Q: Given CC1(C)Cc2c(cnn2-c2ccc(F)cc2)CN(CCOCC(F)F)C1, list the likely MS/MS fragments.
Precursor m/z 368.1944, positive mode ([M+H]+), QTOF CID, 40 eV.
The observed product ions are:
S [over 30%]: 189.0828 [C11H10FN2+]
M [5 to 30%]: 162.0718,245.1449 [C15H18FN2+],172.0561 [C11H7FN+],174.0592 [C10H7FN2+],124.0572 [C4H8F2NO+],368.1934 [C19H25F3N3O+]
W [up to 5%]: 169.0768
